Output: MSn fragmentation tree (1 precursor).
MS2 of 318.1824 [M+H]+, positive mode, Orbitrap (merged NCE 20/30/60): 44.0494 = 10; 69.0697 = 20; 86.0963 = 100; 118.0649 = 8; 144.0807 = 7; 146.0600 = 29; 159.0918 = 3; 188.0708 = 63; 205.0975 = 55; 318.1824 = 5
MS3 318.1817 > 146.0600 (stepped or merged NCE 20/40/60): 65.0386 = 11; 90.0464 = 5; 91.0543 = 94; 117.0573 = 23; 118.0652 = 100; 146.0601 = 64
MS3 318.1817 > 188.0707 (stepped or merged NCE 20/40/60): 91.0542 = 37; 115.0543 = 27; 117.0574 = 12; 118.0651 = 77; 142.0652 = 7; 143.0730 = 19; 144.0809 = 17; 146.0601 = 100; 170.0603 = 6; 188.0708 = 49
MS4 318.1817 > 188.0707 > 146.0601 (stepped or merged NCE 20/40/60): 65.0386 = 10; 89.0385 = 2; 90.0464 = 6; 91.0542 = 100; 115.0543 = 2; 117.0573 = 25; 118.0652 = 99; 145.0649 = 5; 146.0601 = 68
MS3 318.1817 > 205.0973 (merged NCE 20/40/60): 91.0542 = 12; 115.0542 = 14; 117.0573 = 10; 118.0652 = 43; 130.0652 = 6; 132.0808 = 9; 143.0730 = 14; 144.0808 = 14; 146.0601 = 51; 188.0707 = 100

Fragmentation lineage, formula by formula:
C17H24N3O3+ -(C8H16N2O2)-> C9H8NO+
C17H24N3O3+ -(C6H14N2O)-> C11H10NO2+ -(C2H2O)-> C9H8NO+
C17H24N3O3+ -(C6H11NO)-> C11H13N2O2+
Q: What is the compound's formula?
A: C17H23N3O3
Q: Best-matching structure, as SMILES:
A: c1[nH]c2ccccc2c1CC(NC(=O)C(N)C(C)CC)C(=O)O
Q: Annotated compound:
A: isoleucyltryptophan
